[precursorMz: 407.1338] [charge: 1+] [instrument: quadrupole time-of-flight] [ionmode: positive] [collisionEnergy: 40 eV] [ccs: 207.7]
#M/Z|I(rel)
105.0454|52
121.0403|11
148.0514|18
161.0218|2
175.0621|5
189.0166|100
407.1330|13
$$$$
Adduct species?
[M+H]+
Molecular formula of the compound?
C19H17F3N4O3
Canonical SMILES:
CC(C)C(NC(=O)c1ccc(OC(F)(F)F)cc1)c1nc(-c2ccncc2)no1
